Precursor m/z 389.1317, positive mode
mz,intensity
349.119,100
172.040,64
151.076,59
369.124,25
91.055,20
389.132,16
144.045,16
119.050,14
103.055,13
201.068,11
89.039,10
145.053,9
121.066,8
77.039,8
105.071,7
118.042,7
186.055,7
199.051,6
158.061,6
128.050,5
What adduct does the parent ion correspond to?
[M+H]+
Neutral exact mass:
388.1235
Formula:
C20H18F2N2O4
Annotated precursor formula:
C20H19F2N2O4+
Peak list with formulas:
369.124 C20H18FN2O4+; 349.119 C20H17N2O4+; 186.055 C11H8NO2+
Groups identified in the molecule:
amide, methoxy, benzene ring, pyridine
Structural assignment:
COc1ccc(CCNC(=O)c2c[nH]c(=O)c3ccccc23)cc1OC(F)F
MS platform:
Bruker timsTOF Pro 2
Which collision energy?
20/40/60 eV combined
CCS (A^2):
185.1
